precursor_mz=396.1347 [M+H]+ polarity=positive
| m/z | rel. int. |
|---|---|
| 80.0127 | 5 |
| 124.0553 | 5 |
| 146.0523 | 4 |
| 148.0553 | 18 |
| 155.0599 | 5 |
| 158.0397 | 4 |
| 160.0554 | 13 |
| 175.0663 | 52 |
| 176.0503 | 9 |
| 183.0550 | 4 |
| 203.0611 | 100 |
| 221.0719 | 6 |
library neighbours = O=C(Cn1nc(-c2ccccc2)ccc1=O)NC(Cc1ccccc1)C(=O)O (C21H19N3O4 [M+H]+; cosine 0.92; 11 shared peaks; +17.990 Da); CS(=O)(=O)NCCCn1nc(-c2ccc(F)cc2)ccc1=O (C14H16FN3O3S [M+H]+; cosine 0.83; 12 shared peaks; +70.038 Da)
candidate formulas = C18H22ClF4NO2 (-0.2 ppm), C13H28ClF2N3O2S2 (-1.3 ppm), C21H18FN3O4 (-1.8 ppm), C13H25ClF3N3O3S (+4.3 ppm), C11H27FN3O7PS (-4.3 ppm); 75 CHNOPSFCl formulas within 5 ppm
formula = C21H18FN3O4
smiles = O=C(Cn1nc(-c2ccccc2F)ccc1=O)NC(Cc1ccccc1)C(=O)O
instrument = Orbitrap ID-X
collision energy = 60% (normalized)
